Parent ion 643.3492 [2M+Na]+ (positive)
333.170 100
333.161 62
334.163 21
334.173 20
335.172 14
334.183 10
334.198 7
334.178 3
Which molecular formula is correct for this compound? C18H22N4O
Instrument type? Bruker timsTOF Pro 2
CE: 60 eV
CCS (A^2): 269.1
